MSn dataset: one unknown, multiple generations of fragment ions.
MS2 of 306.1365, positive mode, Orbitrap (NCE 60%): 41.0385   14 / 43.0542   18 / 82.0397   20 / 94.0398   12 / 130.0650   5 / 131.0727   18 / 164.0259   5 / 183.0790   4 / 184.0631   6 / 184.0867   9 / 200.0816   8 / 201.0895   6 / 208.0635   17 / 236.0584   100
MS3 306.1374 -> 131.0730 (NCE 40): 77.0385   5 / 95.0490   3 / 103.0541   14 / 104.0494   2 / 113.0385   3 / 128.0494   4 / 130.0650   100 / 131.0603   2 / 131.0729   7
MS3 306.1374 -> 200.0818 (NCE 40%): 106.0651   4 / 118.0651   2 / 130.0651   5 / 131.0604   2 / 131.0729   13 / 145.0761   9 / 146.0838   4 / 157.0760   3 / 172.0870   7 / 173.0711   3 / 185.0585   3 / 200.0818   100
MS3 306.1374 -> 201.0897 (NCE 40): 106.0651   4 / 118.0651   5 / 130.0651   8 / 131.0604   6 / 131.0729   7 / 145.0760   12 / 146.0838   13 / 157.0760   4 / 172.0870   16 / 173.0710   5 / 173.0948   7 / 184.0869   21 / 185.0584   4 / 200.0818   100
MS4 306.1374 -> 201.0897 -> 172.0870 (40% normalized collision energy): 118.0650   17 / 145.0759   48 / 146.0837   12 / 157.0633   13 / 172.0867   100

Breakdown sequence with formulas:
C16H21ClN3O+ -(C5H11Cl)-> C11H10N3O+
C16H21ClN3O+ -(C5H10Cl)-> C11H11N3O+ -(CHO)-> C10H10N3+
ADDUCT: [M+H]+
FORMULA: C16H20ClN3O
SMILES: Cc1c(Cl)cccc1-n1ccnc(NCCC(C)C)c1=O
